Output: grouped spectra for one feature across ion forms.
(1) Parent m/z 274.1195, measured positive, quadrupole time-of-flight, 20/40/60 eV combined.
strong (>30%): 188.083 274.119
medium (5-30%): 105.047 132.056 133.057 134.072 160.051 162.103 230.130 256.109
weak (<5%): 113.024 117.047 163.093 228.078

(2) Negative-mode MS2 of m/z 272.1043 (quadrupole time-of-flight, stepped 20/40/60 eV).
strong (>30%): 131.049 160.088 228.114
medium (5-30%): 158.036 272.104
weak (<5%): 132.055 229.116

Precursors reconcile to 273.1122 from 274.1195 as [M+H]+, 273.1116 from 272.1043 as [M-H]-.
{"formula": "C14H15N3O3", "fragments": "from the [M-H]- precursor, 228.114 C13H14N3O-, 160.088 C9H10N3-, 158.036 C8H4N3O-", "smiles": "CCn1ncc2ccc(NC(=O)C3(C(=O)O)CC3)cc21"}
